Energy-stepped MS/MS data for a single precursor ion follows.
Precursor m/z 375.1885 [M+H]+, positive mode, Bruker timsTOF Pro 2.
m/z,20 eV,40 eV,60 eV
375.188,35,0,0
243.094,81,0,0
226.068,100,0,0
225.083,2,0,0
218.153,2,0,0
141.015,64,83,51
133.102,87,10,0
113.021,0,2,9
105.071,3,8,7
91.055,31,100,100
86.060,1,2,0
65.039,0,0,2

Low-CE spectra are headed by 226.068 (C11H10F2NO2+); high-CE spectra are headed by 91.055 (C7H7+).
Q: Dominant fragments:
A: 243.094 C11H13F2N2O2+, 226.068 C11H10F2NO2+, 141.015 C7H3F2O+, 91.055 C7H7+
Q: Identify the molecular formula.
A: C21H24F2N2O2
Q: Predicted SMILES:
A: CC(C)C(NC(=O)CCCNC(=O)c1ccc(F)cc1F)c1ccccc1
